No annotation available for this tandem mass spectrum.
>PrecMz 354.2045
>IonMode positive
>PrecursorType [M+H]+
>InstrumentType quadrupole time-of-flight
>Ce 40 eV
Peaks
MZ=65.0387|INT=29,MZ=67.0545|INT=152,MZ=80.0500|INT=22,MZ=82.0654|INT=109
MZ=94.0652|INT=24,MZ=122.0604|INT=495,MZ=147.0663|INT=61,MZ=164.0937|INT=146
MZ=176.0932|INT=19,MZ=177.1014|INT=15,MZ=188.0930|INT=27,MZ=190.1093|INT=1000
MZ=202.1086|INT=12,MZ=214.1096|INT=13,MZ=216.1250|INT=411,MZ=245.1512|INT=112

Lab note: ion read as [M+H]+, so M = 354.2045 - 1.0073 = 353.1972 Da.
Within 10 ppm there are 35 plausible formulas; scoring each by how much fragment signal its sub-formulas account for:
C15H24FN7O2 -0.9 ppm, 100%
C18H23N7O +2.3 ppm, 100%
C16H28N5O2P -2.4 ppm, 100%
C17H27N3O5 +6.1 ppm, 100%
Candidates C18H23N7O and C17H27N3O5 share identical fragment coverage; final call C18H23N7O (+2.3 ppm, RDBE 11).
Reading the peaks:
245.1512 C12H17N6+, loss of C6H7NO
216.1250 C11H14N5+, loss of C7H10N2O
190.1093 C9H12N5+, loss of C9H12N2O
164.0937 C7H10N5+, loss of C11H14N2O
147.0663 C7H7N4+, loss of C11H17N3O
122.0604 C7H8NO+, loss of C11H16N6
82.0654 C5H8N+, loss of C13H16N6O
67.0545 C5H7+, loss of C13H17N7O
Substructure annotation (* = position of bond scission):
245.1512 *CN1CCN(c2nc(C)nc3c2cnn3C)CC1
216.1250 *CCN(CC*)c1nc(C)nc2c1cnn2C
164.0937 *N(*)c1nc(C)nc2c1cnn2C
147.0663 *c1nc(C)nc2c1cnn2C
With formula C18H23N7O, the structure that explains the spectrum is Cc1nc(N2CCN(Cc3ncc(C4CC4)o3)CC2)c2cnn(C)c2n1.
